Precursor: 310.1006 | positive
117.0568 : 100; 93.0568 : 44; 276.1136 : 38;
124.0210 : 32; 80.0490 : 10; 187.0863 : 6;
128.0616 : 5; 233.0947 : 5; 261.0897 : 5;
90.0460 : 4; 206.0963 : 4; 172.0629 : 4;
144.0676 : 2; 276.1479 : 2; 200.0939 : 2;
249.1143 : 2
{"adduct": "[M+H]+", "candidate_formulas": "C17H15N3OS (-0.8 ppm), C9H19N5O3S2 (+1.3 ppm), C19H16ClNO (+4.1 ppm), C14H16FN3O2S (-4.5 ppm), C11H17ClF5NO (+4.7 ppm); 22 CHNOPSFCl formulas within 5 ppm", "formula": "C17H15N3OS", "precursor_ion": "C17H16N3OS+", "groups": "methoxy, thioether, benzene ring, pyridine", "smiles": "COc1cccc(-c2ccc(SCc3ccncc3)nn2)c1", "instrument": "Orbitrap ID-X", "collision_energy": "NCE 60"}
